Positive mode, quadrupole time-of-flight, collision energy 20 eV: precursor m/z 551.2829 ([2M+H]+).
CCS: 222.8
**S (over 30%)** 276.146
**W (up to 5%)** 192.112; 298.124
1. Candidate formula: C13H17N5O2
2. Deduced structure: Cc1c[nH]nc1C(=O)NC1CCCC1Oc1cn[nH]c1
